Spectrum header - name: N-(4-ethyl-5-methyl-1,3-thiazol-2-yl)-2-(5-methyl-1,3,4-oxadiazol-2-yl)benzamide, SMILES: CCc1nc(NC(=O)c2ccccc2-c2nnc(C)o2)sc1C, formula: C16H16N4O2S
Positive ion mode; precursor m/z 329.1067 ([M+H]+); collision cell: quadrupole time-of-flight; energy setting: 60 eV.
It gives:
HIGH [above 30% of base peak]: 90.0346 [C6H4N+] 105.0343 [C7H5O+] 130.0305
MID [5-30%]: 77.0394 [C6H5+] 102.0346 [C7H4N+] 146.0250 160.0405 187.0513 [C10H7N2O2+]
LOW [below 5%]: 89.0390 [C7H5+] 116.0505 131.0614 [C8H7N2+] 133.0300
CCS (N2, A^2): 174.5
